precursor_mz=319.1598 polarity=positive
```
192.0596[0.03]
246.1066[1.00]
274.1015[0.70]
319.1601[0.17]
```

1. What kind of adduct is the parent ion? [M+H]+
2. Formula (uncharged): C16H22N4OS
3. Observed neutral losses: C2H7N (dimethylamine or ethylamine) to 274.1015
4. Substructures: amide, thioether, benzene ring
5. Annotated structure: Cc1ccc(-c2nnc(SC(C(=O)N(C)C)C(C)C)[nH]2)cc1
6. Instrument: Bruker timsTOF Pro 2
7. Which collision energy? 20 eV
8. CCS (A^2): 175.6
